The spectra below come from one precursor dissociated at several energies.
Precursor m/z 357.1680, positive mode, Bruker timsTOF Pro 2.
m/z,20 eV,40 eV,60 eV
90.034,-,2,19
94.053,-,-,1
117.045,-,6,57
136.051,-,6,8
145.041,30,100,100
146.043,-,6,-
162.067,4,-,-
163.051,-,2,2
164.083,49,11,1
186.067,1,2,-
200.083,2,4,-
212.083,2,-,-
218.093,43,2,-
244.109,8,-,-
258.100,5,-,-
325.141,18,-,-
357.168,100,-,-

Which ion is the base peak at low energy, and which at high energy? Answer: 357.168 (C17H21N6O3+) and 145.041 (C8H5N2O+), respectively.
Question: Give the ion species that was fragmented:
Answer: [M+H]+
Question: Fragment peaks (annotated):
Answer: 325.141 C16H17N6O2+; 218.093 C11H12N3O2+; 164.083 C8H10N3O+; 145.041 C8H5N2O+; 117.045 C7H5N2+; 90.034 C6H4N+
Question: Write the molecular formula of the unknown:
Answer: C17H20N6O3
Question: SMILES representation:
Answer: O(C)C1CC(c2n[nH]c(=O)n2CC)N(C(=O)c2cn3ccccc3n2)C1
